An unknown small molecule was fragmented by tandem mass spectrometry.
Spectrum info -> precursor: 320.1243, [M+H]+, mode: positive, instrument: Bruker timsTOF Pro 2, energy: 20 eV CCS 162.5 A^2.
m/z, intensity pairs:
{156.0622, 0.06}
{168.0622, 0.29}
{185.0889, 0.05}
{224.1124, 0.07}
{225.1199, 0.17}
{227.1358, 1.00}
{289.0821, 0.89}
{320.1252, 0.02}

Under [M+H]+, neutral M equals 320.1243 - 1.0073 = 319.1170 Da.
49 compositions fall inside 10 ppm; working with C13H19F2N3O2S (+1.3 ppm; RDBE 5).
Taking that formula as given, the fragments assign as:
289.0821 C12H15F2N2O2S+, loss of methylamine (CH5N)
227.1358 C12H17F2N2+, loss of CH3NO2S
225.1199 C12H15F2N2+, loss of CH5NO2S
185.0889 C9H11F2N2+, loss of C4H9NO2S
168.0622 C9H8F2N+, loss of C4H12N2O2S
156.0622 C8H8F2N+, loss of C5H12N2O2S
Verdict: CNS(=O)(=O)N1CCN(c2ccc(F)cc2F)CCC1C (formula C13H19F2N3O2S).
